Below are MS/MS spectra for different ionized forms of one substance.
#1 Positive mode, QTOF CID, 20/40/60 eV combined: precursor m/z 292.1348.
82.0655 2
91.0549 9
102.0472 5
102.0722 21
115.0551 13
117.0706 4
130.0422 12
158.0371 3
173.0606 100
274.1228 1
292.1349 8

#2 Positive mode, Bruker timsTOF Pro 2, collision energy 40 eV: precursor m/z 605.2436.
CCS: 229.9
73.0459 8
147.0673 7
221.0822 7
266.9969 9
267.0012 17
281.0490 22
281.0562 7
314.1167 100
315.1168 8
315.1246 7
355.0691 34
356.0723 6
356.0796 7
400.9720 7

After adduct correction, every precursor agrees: 291.1275 from 292.1348 as [M+H]+; 291.1272 from 605.2436 as [2M+Na]+.
1. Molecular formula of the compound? C16H18FNO3
2. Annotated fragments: from the [M+H]+ precursor, 130.0422 C6H7FO2+, 115.0551 C6H8FO+, 102.0722 C5H9FN+, 102.0472 C5H7FO+, 91.0549 C4H8FO+
3. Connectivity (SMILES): c1(CC)ccc2occ(C(=O)N3CC(F)CC3CO)c2c1
